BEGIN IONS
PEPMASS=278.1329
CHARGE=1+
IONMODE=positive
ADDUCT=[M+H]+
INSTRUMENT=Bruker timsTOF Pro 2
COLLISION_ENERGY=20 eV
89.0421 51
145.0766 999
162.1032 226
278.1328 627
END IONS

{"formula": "C14H19N3OS", "smiles": "C(C)(NC(=O)C(CC)SC)c1nc2ccccc2[nH]1"}
